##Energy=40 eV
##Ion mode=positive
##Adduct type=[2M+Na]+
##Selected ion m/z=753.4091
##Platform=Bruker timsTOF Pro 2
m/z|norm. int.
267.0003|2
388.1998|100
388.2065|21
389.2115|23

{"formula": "C22H27N3O2", "precursor_ion": "C44H54N6NaO4+", "fragments": "388.1998 C22H27N3NaO2+"}
